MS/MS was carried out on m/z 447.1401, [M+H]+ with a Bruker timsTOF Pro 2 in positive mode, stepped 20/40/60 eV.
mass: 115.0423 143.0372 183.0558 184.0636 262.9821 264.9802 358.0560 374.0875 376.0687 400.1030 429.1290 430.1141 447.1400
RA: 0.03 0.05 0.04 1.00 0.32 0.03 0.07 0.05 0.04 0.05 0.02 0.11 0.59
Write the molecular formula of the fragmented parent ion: C21H28BrN4O2+
What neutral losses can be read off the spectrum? H3N (ammonia) to 430.1141
Provide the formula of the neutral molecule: C21H27BrN4O2
Identify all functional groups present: amide; primary amine; benzene ring; piperidine; pyrazole; aryl bromide
Best-matching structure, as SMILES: Cc1cc(C(=O)N2CCCC(C3CC(N)CCO3)C2)nn1-c1ccc(Br)cc1
